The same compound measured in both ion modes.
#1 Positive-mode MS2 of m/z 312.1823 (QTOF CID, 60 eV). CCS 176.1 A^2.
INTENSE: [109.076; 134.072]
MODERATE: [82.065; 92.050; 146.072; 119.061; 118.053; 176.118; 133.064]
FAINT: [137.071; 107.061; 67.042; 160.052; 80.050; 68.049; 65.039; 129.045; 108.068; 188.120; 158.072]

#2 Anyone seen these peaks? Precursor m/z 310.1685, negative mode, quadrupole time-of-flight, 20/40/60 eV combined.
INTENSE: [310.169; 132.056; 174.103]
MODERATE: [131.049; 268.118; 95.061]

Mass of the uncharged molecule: 311.1750 from 312.1823 as [M+H]+, 311.1758 from 310.1685 as [M-H]-.
Formula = C17H21N5O
Fragments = from the [M-H]- precursor, 268.118 C14H14N5O-; 174.103 C10H12N3-; 132.056 C7H6N3-; 95.061 C5H7N2-
Smiles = CCCn1c(NC(=O)Cn2nc(C)cc2C)nc2ccccc21
Name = 2-(3,5-dimethyl-1H-pyrazol-1-yl)-N-(1-propyl-1H-1,3-benzodiazol-2-yl)acetamide
